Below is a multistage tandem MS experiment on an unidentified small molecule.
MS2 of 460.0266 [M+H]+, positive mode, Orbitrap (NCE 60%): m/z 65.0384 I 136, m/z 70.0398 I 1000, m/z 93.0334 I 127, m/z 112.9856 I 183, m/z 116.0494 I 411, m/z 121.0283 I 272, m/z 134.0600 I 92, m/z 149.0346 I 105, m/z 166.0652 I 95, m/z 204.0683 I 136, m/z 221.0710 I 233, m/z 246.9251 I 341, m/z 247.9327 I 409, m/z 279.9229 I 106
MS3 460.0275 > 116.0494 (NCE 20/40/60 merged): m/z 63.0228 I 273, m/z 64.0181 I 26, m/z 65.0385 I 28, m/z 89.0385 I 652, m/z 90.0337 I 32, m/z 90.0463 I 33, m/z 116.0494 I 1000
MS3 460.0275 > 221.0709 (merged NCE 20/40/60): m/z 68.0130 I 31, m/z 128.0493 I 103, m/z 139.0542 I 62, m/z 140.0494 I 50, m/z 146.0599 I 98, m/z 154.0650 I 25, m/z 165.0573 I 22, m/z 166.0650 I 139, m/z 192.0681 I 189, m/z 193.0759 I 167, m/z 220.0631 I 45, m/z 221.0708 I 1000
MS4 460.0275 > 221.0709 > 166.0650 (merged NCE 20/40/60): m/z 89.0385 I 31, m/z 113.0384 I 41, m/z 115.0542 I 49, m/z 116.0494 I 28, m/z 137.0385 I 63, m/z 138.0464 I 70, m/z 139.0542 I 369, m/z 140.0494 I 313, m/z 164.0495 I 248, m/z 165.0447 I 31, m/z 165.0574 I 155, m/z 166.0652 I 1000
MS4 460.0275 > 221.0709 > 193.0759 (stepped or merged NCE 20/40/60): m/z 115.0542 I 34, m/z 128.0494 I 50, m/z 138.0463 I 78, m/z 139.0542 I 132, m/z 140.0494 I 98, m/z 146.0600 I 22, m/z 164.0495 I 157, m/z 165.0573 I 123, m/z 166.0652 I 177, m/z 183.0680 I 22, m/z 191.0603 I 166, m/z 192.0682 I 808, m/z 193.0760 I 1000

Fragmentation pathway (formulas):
C18H15IN5O2+ -(C10H9IN4O2)-> C8H6N+
{"formula": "C18H14IN5O2", "smiles": "C(#N)c1ccccc1COc1c(I)cc(C=Nn2cnnc2)cc1OC"}
